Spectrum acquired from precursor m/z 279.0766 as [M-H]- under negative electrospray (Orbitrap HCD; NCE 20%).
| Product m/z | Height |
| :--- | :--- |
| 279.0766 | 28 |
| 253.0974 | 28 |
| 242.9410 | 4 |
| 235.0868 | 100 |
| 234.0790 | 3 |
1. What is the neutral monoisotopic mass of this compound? 280.0848
2. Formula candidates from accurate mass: C12H16F3O2P (-0.4 ppm), C11H12F4N2O2 (+1.4 ppm), C16H15ClF2 (+3.0 ppm), C16H12N2O3 (-3.3 ppm); 17 CHNOPSFCl formulas within 5 ppm
3. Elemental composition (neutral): C16H12N2O3
4. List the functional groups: carboxylic acid; benzene ring
5. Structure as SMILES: Cc1ccc(-c2noc(-c3ccc(C(=O)O)cc3)n2)cc1
